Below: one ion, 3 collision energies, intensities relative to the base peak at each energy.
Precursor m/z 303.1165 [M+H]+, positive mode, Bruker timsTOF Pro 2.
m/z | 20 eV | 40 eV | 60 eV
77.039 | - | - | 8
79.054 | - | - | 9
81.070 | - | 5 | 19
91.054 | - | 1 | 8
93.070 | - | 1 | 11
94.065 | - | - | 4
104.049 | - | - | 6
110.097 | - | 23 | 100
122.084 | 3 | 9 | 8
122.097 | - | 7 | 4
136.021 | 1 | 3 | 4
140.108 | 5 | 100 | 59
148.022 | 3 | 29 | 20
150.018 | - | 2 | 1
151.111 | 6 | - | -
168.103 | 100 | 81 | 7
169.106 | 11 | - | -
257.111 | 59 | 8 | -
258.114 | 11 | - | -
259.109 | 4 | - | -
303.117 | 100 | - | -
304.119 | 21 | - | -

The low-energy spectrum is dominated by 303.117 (C16H19N2O2S+), the high-energy spectrum by 110.097 (C7H12N+).
Based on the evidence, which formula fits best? C16H18N2O2S. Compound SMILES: O=C(O)C1C2CCCC2CN1Cc1nc2ccccc2s1. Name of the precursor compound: rac-(1R,3aR,6aS)-2-[(1,3-benzothiazol-2-yl)methyl]-octahydrocyclopenta[c]pyrrole-1-carboxylic acid.
